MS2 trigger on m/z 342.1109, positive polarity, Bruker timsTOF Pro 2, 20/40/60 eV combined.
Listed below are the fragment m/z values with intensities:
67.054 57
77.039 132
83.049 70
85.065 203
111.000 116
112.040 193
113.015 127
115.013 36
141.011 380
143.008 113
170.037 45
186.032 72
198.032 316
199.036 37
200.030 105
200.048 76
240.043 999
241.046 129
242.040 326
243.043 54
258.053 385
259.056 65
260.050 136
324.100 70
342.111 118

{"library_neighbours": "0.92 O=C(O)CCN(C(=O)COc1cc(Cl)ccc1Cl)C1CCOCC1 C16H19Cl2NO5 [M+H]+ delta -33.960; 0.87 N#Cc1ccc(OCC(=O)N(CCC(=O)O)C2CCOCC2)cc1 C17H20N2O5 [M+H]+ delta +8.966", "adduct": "[M+H]+", "formula": "C16H20ClNO5", "diagnostic_ions": "77.039 = phenyl", "smiles": "O=C(O)CCN(C(=O)COc1ccccc1Cl)C1CCOCC1"}
